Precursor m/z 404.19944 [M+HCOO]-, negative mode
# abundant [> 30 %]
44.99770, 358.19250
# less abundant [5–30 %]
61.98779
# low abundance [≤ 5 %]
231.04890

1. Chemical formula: C20H26FN3O2
2. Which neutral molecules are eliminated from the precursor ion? CH2O2 (formic acid from the adduct) to 358.19250
3. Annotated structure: Cc1n[nH]c(C)c1CCC(=O)N1CCC(CO)(Cc2ccc(F)cc2)C1
4. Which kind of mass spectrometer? Orbitrap ID-X
5. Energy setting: NCE 20%
